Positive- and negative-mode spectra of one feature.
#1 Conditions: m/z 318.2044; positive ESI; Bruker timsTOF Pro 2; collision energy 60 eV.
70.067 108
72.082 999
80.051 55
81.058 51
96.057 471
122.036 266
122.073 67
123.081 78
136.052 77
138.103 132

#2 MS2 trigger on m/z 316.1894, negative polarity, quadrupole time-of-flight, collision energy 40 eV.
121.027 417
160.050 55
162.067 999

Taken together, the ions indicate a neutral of 317.1971 from 318.2044 as [M+H]+; 317.1967 from 316.1894 as [M-H]-.
Q: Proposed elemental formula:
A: C15H23N7O
Q: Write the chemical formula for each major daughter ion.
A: from the [M+H]+ precursor, 138.103 C7H12N3+; 122.036 C5H4N3O+; 96.057 C4H6N3+; 72.082 C4H10N+; 70.067 C4H8N+
Q: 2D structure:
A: CC1CC1c1cc(NC(=O)Nc2ccn(CCN(C)C)n2)[nH]n1
